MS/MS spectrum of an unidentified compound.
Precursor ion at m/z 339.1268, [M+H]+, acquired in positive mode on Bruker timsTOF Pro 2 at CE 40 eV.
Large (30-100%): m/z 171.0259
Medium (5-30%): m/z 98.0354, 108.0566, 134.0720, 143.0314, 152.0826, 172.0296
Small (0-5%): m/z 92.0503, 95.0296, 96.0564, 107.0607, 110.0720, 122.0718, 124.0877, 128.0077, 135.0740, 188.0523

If [M+H]+ is correct, the neutral compound is 339.1268 - 1.0073 = 338.1195 Da.
Even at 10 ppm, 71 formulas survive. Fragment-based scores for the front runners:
C16H20FN2O3P -0.1 ppm, 100%
C15H16F2N4O3 +1.4 ppm, 100%
C13H21F2N2O4P -3.5 ppm, 100%
Tied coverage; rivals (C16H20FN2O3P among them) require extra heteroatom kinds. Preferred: C15H16F2N4O3, +1.4 ppm, RDBE 9.
Which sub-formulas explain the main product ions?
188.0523 C8H8F2NO2+, loss of C7H9N3O
171.0259 C8H5F2O2+, loss of C7H12N4O
143.0314 C7H5F2O+, loss of C8H12N4O2
122.0718 C6H8N3+, loss of C9H9F2NO3
98.0354 C3H4N3O+, loss of C12H13F2NO2
Bond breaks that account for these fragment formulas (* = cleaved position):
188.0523 *NC(=O)c1c(F)ccc(OC)c1F
171.0259 *C(=O)c1c(F)ccc(OC)c1F
143.0314 *c1c(F)ccc(OC)c1F
98.0354 *OC(*)c1ncn[nH]1
What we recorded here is 2,6-difluoro-3-methoxy-N-{[(2R,5S)-5-(1H-1,2,4-triazol-5-yl)oxolan-2-yl]methyl}benzamide, with formula C15H16F2N4O3 and SMILES COc1ccc(F)c(C(=O)NCC2CCC(c3ncn[nH]3)O2)c1F.
